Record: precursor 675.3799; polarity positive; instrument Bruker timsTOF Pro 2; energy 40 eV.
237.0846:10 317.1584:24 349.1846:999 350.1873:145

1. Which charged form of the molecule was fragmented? [2M+Na]+
2. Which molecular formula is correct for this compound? C15H26N4O4
3. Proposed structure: CCC(CC)(CNC(=O)c1cn(C2COCC2OC)nn1)OC
